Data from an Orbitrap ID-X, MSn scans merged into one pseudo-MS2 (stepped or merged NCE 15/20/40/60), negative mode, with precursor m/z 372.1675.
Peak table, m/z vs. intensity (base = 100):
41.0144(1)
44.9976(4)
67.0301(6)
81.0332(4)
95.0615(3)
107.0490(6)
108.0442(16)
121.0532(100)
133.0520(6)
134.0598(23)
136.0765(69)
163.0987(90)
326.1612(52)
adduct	[M+HCOO]-
formula	C17H21N5O2
smiles	COc1ccc(C)cc1NC(=O)Nc1cnc(N2CCCC2)nc1
